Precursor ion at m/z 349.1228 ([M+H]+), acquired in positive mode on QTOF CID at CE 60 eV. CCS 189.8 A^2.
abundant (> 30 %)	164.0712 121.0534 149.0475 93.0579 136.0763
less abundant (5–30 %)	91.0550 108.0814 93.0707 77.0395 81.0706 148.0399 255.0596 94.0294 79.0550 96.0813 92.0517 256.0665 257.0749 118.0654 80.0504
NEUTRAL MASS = 348.1144
PRECURSOR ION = C17H21N2O4S+
FRAGMENTS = 255.0596 C14H11N2OS+; 164.0712 C9H10NO2+; 149.0475 C8H7NO2+; 148.0399 C8H6NO2+; 136.0763 C8H10NO+; 121.0534 C7H7NO+; 108.0814 C7H10N+; 93.0579 C6H7N+
FORMULA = C17H20N2O4S
RDBE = 9
GROUPS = ester, amide, methoxy, pyridine, thiophene
SMILES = CCc1cc(NC(=O)c2ccc(C(C)C)[nH]c2=O)sc1C(=O)OC
